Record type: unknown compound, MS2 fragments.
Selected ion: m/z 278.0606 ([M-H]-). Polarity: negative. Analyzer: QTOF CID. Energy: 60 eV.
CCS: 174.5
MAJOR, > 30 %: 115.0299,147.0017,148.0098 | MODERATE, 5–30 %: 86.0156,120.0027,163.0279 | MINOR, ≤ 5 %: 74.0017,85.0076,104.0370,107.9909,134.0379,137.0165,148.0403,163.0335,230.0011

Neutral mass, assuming [M-H]-: 278.0606 + 1.0073 = 279.0679 Da.
Elemental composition C12H13N3O3S (+0.4 ppm, RDBE 8), picked from 40 formulas within 10 ppm.
What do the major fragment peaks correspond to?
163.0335 C8H7N2S-, loss of C4H5NO3
148.0098 C7H4N2S-, loss of C5H8NO3
147.0017 C7H3N2S-, loss of C5H9NO3
Proposed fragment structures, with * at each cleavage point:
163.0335 *c1cn(C)nc1-c1cccs1
148.0098 *c1cn(*)nc1-c1cccs1
147.0017 *c1cn(*)nc1-c1cccs1
Solution: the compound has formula C12H13N3O3S and SMILES CC(NC(=O)c1cn(C)nc1-c1cccs1)C(=O)O.
